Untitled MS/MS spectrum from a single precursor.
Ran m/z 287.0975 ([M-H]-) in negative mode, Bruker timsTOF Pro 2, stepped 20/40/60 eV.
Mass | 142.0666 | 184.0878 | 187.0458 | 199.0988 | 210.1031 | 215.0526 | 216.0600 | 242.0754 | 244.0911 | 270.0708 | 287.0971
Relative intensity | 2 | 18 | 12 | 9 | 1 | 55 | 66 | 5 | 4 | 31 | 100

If [M-H]- is correct, the neutral compound is 287.0975 + 1.0073 = 288.1048 Da.
Even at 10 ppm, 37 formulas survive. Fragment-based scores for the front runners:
C8H15F3N4O4 +0.8 ppm, 86%
C9H19F2N2O4P -1.0 ppm, 86%
C14H16N4OS +1.0 ppm, 100%
C8H19Cl2FN6 +5.4 ppm, 66%
C9H16F4N4S +5.5 ppm, 79%
On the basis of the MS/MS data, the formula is C14H16N4OS (+1.0 ppm; 9 rings and double bonds).
Here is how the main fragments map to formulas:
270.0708 C14H12N3OS-, loss of ammonia (H3N)
244.0911 C13H14N3S-, loss of isocyanic acid (CHNO)
242.0754 C13H12N3S-, loss of formamide (or NH3 + CO) (CH3NO)
216.0600 C11H10N3S-, loss of C3H5NO
184.0878 C11H10N3-, loss of C3H5NOS
So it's CC(Sc1n[nH]c(-c2ccc3c(c2)CCC3)n1)C(N)=O, which fits C14H16N4OS.
